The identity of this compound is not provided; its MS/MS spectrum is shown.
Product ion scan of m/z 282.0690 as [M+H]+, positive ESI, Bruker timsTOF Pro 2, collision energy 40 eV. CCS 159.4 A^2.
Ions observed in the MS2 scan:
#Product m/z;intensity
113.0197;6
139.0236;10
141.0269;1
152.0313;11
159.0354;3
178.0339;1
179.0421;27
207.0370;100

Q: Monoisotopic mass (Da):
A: 281.0612
Q: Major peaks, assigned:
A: 207.0370 C10H5F2N2O+, 179.0421 C9H5F2N2+, 113.0197 C6H3F2+
Q: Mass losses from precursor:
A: C2H5NO2 (glycine) to 207.0370
Q: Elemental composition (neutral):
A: C12H9F2N3O3
Q: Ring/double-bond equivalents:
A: 9
Q: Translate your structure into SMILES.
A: O=C(O)CNC(=O)c1ccn(-c2c(F)cccc2F)n1
Q: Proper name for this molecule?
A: 2-{[1-(2,6-difluorophenyl)-1H-pyrazol-3-yl]formamido}acetic acid
